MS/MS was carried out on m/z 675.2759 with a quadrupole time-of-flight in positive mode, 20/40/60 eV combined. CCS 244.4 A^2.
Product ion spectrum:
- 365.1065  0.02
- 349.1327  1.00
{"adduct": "[2M+Na]+", "formula": "C19H19FN2O2", "precursor_ion": "C38H38F2N4NaO4+"}
